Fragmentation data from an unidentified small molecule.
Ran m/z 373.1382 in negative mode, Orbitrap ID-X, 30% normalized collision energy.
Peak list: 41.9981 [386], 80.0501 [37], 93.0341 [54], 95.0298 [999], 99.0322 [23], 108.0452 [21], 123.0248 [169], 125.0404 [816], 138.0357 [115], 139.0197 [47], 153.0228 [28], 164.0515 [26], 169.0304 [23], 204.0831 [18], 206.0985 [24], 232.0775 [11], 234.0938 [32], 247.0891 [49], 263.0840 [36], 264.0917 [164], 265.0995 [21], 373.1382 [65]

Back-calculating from [M-H]-, 373.1382 + 1.0073 yields a neutral mass of 374.1455 Da.
Formula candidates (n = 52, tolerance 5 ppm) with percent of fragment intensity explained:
C17H21F3N2O4 +0.4 ppm, 100%
C10H21F3N8O2S -1.5 ppm, 99%
C11H22F3N6O3P +3.1 ppm, 99%
C20H20F2N2O3 +3.4 ppm, 100%
Peak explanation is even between C20H20F2N2O3 and C17H21F3N2O4. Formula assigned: C20H20F2N2O3 (+3.4 ppm, RDBE 11).
Fragment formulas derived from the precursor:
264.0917 C13H13FN2O3-, loss of C7H6F
247.0891 C13H12FN2O2-, loss of C7H7FO
138.0357 C7H5FNO-, loss of C13H14FNO2
125.0404 C7H6FO-, loss of C13H13FN2O2
123.0248 C7H4FO-, loss of C13H15FN2O2
95.0298 C6H4F-, loss of C14H15FN2O3
93.0341 C6H5O-, loss of C14H14F2N2O2
80.0501 C5H6N-, loss of C15H13F2NO3
41.9981 CNO-, loss of C19H19F2NO2; cyanate
In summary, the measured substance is O=C(NOCc1ccc(F)cc1)C1CCCN(C(=O)c2ccc(F)cc2)C1, of composition C20H20F2N2O3.
